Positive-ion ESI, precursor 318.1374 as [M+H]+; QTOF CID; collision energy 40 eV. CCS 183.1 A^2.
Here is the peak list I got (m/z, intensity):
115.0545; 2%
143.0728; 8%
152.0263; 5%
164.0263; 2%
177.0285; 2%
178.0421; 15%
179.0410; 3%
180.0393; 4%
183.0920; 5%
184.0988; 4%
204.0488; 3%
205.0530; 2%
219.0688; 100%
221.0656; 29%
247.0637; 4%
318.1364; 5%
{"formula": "C17H20ClN3O", "smiles": "c1(-n2nc(C)c(CC(=O)NCC(=C)C)c2C)ccc(Cl)cc1"}
